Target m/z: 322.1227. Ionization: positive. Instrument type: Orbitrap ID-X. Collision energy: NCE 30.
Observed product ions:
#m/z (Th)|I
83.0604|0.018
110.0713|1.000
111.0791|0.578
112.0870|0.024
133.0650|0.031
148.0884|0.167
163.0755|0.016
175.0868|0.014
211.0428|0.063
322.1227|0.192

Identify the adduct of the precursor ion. [M+H]+. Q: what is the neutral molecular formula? C15H19N3O3S. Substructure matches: aniline nitrogen, sulfonamide, benzene ring, pyrazole. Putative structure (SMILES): CN(c1ccn(C)n1)S(=O)(=O)c1ccc2c(c1)CC(C)(C)O2.
